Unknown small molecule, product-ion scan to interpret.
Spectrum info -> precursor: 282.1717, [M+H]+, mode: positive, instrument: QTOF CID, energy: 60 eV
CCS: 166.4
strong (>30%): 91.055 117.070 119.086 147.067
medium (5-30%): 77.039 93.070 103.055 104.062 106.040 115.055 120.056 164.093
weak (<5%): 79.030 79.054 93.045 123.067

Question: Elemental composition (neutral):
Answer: C16H19N5
Question: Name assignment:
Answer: 1,6-dimethyl-N-[1-(2-methylphenyl)ethyl]-1H-pyrazolo[3,4-d]pyrimidin-4-amine
Question: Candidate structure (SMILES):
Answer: Cc1nc(NC(C)c2ccccc2C)c2cnn(C)c2n1
